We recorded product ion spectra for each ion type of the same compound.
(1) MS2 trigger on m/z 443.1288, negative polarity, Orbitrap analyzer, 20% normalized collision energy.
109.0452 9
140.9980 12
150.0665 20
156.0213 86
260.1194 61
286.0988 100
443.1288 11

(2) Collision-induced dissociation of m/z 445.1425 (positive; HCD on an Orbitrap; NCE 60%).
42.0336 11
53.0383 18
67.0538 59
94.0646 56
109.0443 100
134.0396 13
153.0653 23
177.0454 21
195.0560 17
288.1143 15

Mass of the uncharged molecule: 444.1361 from 443.1288 as [M-H]-; 444.1352 from 445.1425 as [M+H]+.
From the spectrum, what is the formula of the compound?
C22H22ClFN4O3
What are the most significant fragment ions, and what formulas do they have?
from the [M-H]- precursor, 109.0452 C7H6F-
Q: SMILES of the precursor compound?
C(=O)(Nc1cc(Cl)ccc1OC)N1CCCC(c2nnc(Cc3ccc(F)cc3)o2)C1
